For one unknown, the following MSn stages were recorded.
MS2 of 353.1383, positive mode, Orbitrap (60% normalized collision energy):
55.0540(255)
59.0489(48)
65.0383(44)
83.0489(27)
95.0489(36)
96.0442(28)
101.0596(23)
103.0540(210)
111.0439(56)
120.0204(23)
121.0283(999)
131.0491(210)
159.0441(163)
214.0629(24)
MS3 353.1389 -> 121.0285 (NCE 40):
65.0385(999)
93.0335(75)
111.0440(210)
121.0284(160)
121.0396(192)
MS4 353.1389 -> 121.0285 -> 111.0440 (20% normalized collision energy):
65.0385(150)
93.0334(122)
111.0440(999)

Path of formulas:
C21H21O5+ -(C14H16O3)-> C7H5O2+
What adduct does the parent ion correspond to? [M+H]+. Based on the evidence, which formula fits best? C21H20O5. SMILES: C#CCOc1ccc(C(=O)c2ccc(OCCCCC(=O)O)cc2)cc1.
